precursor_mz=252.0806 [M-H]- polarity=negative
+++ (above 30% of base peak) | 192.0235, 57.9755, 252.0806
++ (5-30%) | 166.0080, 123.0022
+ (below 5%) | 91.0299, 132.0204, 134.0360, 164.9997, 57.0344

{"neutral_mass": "253.0885", "candidate_formulas": "C9H17FNO4P (-0.2 ppm), C10H17ClFNO3 (-0.9 ppm), C11H15N3O2S (-2.5 ppm); 9 CHNOPSFCl formulas within 5 ppm", "formula": "C11H15N3O2S", "fragments": "192.0235 C8H6N3OS-; 166.0080 C6H4N3OS-; 164.9997 C6H3N3OS-", "class": "Organoheterocyclic compounds / Pyrrolopyrimidines", "smiles": "CC(C)OCCn1c(=S)[nH]c(=O)c2[nH]ccc21", "name": "Verdiperstat", "instrument": "Orbitrap ID-X", "collision_energy": "NCE 30%"}
